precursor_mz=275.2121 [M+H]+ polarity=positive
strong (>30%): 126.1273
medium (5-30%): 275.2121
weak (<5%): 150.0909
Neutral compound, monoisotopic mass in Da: 274.2045. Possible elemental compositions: C17H26N2O (+1.1 ppm), C14H27FN2O2 (-3.0 ppm), C15H31O2P (-4.9 ppm). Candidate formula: C17H26N2O. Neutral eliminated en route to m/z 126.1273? C9H11NO. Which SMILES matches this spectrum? CCCN1CCCCC1C(=O)Nc1c(C)cccc1C. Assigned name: Ropivacaine. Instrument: Orbitrap ID-X. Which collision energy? 20% (normalized).
